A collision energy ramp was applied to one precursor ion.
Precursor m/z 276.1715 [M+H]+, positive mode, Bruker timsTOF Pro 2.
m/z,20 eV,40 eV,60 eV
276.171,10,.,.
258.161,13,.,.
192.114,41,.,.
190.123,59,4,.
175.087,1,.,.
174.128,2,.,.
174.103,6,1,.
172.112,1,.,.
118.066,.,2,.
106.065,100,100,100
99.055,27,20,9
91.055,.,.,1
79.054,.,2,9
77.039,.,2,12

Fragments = 258.161 C15H20N3O+; 192.114 C10H14N3O+; 190.123 C12H16NO+; 106.065 C7H8N+; 99.055 C4H7N2O+; 77.039 C6H5+
Formula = C15H21N3O2
Smiles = CCC(C)C(=O)Nc1ccccc1CN1CCNC1=O
